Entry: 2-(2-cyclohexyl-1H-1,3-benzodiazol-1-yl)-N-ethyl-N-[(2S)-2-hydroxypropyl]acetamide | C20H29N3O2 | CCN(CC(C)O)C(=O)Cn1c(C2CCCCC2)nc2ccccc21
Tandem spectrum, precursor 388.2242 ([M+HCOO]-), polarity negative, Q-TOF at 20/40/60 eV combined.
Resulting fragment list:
mass: 342.2180 298.1921 239.1277 239.1192 213.1394 211.1246 199.1234 198.1158 197.1086
Int.: 1.00 0.42 0.02 0.10 0.26 0.08 0.14 0.17 0.10
Collision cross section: 208.1
